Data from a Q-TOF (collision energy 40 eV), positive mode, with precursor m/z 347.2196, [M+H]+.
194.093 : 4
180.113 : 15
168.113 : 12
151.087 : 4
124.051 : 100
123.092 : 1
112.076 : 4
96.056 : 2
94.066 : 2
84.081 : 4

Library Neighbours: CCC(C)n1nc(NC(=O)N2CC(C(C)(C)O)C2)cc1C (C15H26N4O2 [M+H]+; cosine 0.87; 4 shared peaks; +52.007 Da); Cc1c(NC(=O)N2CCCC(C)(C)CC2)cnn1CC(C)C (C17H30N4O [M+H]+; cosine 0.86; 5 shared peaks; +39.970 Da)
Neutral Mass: 346.2117
Candidate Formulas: C17H26N6O2 (+1.7 ppm), C19H32F2OS (-5.4 ppm), C12H26F4N6O (+5.5 ppm), C25H27F (+7.6 ppm); 29 CHNOPSFCl formulas within 10 ppm
Formula: C17H26N6O2
Smiles: CCC(C)n1nc(NC(=O)N2CCC(c3nc(C)no3)CC2)cc1C
Name: N-[1-(butan-2-yl)-5-methyl-1H-pyrazol-3-yl]-4-(3-methyl-1,2,4-oxadiazol-5-yl)piperidine-1-carboxamide
